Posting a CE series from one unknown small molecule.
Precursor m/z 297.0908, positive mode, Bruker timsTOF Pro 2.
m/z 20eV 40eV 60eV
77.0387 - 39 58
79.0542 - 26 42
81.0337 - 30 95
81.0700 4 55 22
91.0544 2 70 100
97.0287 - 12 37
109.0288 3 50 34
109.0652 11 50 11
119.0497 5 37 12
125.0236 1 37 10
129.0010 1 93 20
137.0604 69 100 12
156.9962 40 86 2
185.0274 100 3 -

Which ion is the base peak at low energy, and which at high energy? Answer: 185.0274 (C8H9O3S+) and 91.0544 (C7H7+), respectively.
Ion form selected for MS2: [M+H]+. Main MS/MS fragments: 185.0274 C8H9O3S+, 137.0604 C8H9O2+, 119.0497 C8H7O+, 109.0652 C7H9O+, 91.0544 C7H7+, 77.0387 C6H5+. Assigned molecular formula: C13H16N2O4S. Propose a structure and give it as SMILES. CCOc1ccc(OCC)c(S(=O)(=O)n2cccn2)c1.
